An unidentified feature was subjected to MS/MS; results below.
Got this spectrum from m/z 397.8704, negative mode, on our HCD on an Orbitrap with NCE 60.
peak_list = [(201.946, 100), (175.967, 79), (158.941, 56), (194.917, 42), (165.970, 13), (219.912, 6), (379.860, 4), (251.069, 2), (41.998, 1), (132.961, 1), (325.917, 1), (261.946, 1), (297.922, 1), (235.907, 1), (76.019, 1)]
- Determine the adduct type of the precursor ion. [M-H]-
- What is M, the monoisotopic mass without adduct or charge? 398.8790
- Determine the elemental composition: C13H6Cl5NO3
- Any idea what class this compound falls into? Anilides
- Identify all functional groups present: amide; phenol; benzene ring; aryl chloride
- Name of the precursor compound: Oxyclozanide
- Structure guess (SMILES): O=C(Nc1cc(Cl)cc(Cl)c1O)c1c(O)c(Cl)cc(Cl)c1Cl
